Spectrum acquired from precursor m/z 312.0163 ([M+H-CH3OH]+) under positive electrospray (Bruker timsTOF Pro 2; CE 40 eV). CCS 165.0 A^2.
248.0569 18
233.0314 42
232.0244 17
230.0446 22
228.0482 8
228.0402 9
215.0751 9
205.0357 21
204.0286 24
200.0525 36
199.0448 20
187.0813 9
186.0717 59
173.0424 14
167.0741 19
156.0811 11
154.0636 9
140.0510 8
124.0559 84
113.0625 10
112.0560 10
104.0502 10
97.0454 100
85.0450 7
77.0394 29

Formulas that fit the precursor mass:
C14H14FNO4S2 (+1.2 ppm), C8H10F5NO8 (+7.5 ppm), C10H16ClFN3O3PS (+8.7 ppm), C11H10ClN5O6 (+9.6 ppm), C15H10F4NO2P (-9.6 ppm); 103 CHNOPSFCl formulas within 10 ppm
Based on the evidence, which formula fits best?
C14H14FNO4S2
Functional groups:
ester, methoxy, aniline nitrogen, sulfonamide, benzene ring, thiophene, aryl fluoride
Report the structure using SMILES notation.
COC(=O)c1scc(C)c1S(=O)(=O)Nc1ccc(C)cc1F
